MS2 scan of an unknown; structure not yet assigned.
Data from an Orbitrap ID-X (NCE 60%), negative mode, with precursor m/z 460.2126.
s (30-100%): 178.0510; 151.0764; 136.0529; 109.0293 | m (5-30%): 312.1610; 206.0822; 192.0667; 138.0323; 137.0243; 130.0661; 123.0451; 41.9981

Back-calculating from [M-H]-, 460.2126 + 1.0073 yields a neutral mass of 461.2199 Da.
Note: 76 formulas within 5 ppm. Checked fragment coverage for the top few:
C18H29F2N7O5 +0.1 ppm, 100%
C20H35N3O7S +0.7 ppm, 100%
C28H31NO5 -0.8 ppm, 100%
C23H32ClN5O3 +1.1 ppm, 100%
C22H32N5O4P +1.5 ppm, 100%
Result: C28H31NO5 (-0.8 ppm, RDBE 14). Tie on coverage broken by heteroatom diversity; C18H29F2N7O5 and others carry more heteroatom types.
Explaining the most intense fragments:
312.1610 C19H22NO3-, loss of C9H8O2
206.0822 C11H12NO3-, loss of C17H18O2
192.0667 C10H10NO3-, loss of C18H20O2
151.0764 C9H11O2-, loss of C19H19NO3
136.0529 C8H8O2-, loss of C20H22NO3
130.0661 C9H8N-, loss of C19H22O5
41.9981 CNO-, loss of C27H30O4; cyanate
Interpreted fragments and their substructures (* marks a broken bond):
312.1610 *N(CCCc1ccccc1)C(=O)c1cc(OC)c(C)c(OC)c1
151.0764 *c1cc(OC)c(C)c(OC)c1
136.0529 *c1ccc(CC(=O)O)cc1
130.0661 *N(*)CCCc1ccccc1
What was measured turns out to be COc1cc(C(=O)N(CCCc2ccccc2)Cc2ccc(CC(=O)O)cc2)cc(OC)c1C, i.e. C28H31NO5.
